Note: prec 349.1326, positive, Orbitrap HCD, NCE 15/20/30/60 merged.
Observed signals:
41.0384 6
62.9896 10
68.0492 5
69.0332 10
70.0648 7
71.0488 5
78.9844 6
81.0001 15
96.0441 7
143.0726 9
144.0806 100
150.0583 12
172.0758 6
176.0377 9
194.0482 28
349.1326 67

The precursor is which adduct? [M+H]+. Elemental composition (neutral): C16H20N4O3S. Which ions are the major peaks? 176.0377 C6H10NO3S+, 150.0583 C5H12NO2S+, 96.0441 C5H6NO+, 81.0001 CH5O2S+, 70.0648 C4H8N+, 69.0332 C4H5O+, 62.9896 CH3OS+, 41.0384 C3H5+. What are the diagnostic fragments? 70.0648 = pyrrolinium (proline/pyrrolidine immonium). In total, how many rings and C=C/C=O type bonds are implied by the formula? 9. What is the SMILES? Cc1c(CC(=O)N2CCC(S(C)(=O)=O)C2)nnn1-c1ccccc1.
